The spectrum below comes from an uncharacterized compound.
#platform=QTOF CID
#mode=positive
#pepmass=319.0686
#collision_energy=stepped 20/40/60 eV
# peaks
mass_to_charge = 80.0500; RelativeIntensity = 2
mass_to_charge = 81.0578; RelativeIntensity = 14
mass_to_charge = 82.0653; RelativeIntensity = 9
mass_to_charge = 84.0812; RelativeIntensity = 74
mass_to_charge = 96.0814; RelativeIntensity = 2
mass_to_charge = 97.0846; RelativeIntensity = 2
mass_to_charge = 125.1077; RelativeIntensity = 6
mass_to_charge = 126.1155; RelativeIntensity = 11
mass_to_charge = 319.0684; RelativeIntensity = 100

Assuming [M+H]+, subtracting the adduct gives 319.0686 - 1.0073 = 318.0613 Da for the neutral.
Got 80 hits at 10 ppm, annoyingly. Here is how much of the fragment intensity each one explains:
C11H15N2O7P -1.1 ppm, 98%
C14H14N4OS2 +1.3 ppm, 98%
C12H15ClN2O6 -1.7 ppm, 98%
C13H16ClFN2O2S +2.6 ppm, 98%
C10H15Cl2F3N4 -4.0 ppm, 98%
NOTE: C13H16ClFN2O2S and C11H15N2O7P tie on coverage -> reporting C13H16ClFN2O2S (+2.6 ppm, RDBE 6)
Annotated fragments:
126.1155 C7H14N2+, loss of C6H3ClFO2S
125.1077 C7H13N2+, loss of C6H4ClFO2S
84.0812 C5H10N+, loss of C8H7ClFNO2S
82.0653 C5H8N+, loss of C8H9ClFNO2S
81.0578 C5H7N+, loss of C8H10ClFNO2S
Best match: C1CCC2CN(S(=O)(=O)c3ccc(Cl)cc3F)CCN12 [C13H16ClFN2O2S]
